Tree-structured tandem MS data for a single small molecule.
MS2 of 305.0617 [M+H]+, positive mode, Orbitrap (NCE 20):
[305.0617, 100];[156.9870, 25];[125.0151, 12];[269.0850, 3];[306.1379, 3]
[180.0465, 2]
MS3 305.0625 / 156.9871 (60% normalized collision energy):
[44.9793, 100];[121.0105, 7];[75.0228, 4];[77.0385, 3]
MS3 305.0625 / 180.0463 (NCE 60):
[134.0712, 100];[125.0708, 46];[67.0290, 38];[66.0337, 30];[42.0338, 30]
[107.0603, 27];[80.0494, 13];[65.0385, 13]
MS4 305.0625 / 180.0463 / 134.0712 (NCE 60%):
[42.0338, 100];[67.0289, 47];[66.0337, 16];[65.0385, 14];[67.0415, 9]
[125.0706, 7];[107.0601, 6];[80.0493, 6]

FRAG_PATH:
C14H14ClN4S+, minus C7H8N4 gives C7H6ClS+
C14H14ClN4S+, minus C7H6Cl gives C7H8N4S+, minus NS gives C7H8N3+
Q: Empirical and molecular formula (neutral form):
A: C14H13ClN4S
Q: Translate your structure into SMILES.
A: Cc1cc(C)n2c(SCc3ccccc3Cl)nnc2n1
